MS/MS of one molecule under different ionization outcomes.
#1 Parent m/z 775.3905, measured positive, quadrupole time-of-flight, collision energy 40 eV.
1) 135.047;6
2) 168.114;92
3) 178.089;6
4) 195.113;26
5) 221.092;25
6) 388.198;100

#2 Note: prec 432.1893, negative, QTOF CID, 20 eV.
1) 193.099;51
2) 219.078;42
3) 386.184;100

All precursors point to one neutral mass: 387.1916 from 775.3905 as [2M+H]+; 387.1911 from 432.1893 as [M+HCOO]-.
What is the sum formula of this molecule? C19H25N5O4
Key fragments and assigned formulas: from the [2M+H]+ precursor, 388.198 C19H26N5O4+, 221.092 C11H13N2O3+, 195.113 C10H15N2O2+, 168.114 C8H14N3O+
Output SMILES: COc1cccc(C(=O)NCCNC(=O)Nc2cnn(CC3CCCO3)c2)c1
